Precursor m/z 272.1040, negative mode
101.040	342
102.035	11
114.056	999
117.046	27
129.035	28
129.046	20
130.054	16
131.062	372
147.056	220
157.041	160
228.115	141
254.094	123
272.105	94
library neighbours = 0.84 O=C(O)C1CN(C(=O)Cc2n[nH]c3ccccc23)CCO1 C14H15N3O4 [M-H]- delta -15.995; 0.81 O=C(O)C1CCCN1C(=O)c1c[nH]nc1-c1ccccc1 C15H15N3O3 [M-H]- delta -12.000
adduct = [M-H]-
formula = C14H15N3O3
precursor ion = C14H14N3O3-
neutral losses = H2O (water) to 254.094; CO2 (carbon dioxide) to 228.115
smiles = C(=O)(O)C1CCCN1C(=O)Cc1[nH]nc2ccccc12
instrument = Orbitrap ID-X, MSn scans merged into one pseudo-MS2
collision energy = merged NCE 20/30/40/60
